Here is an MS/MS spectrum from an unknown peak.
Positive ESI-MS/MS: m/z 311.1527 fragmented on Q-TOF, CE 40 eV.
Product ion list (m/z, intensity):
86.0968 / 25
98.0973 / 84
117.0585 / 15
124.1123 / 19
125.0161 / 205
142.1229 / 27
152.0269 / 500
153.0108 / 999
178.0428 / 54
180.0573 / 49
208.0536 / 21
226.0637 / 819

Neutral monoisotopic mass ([M+H]+): 311.1527 - 1.0073 = 310.1454 Da
Taking C16H23ClN2O2 from the 33 candidates at 10 ppm (+2.0 ppm error, RDBE 6).
How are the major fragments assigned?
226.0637 C11H13ClNO2+, loss of piperidine (C5H11N)
180.0573 C10H11ClN+, loss of C6H13NO2
178.0428 C10H9ClN+, loss of C6H15NO2
153.0108 C8H6ClO+, loss of C8H18N2O
152.0269 C8H7ClN+, loss of C8H17NO2
125.0161 C7H6Cl+, loss of C9H18N2O2; chlorobenzyl
98.0973 C6H12N+, loss of C10H12ClNO2
Proposed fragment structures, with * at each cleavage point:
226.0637 *CC(CO)NC(=O)c1ccc(Cl)cc1C
153.0108 *C(=O)c1ccc(Cl)cc1C
125.0161 *c1ccc(Cl)cc1C
98.0973 *CN1CCCCC1
Answer: C16H23ClN2O2, Cc1cc(Cl)ccc1C(=O)NC(CO)CN1CCCCC1
